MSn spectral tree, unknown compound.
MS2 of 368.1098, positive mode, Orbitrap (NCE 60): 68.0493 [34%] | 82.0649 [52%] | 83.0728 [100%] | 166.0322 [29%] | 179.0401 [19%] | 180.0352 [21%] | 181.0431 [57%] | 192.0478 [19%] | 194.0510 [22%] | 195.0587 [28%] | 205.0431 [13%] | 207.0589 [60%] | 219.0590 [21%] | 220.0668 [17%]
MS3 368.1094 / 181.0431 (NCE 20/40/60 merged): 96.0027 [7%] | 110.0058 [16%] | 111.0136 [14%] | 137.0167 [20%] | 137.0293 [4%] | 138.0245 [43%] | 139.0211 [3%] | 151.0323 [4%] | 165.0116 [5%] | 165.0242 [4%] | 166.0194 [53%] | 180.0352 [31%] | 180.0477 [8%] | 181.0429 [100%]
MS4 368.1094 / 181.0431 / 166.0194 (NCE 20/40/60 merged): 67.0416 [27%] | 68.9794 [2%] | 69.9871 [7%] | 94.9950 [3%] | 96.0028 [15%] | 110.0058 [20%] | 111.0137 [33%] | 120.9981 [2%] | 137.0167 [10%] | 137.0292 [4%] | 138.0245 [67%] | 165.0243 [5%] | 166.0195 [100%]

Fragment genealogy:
C16H22N3O3S2+, minus C8H13NO2S gives C8H9N2OS+, minus CH3 gives C7H6N2OS+
Question: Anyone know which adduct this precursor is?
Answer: [M+H]+
Question: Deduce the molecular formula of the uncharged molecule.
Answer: C16H21N3O3S2
Question: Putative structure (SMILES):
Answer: COc1ccc2sc(N3CCCN(S(=O)(=O)C4CC4)CC3)nc2c1
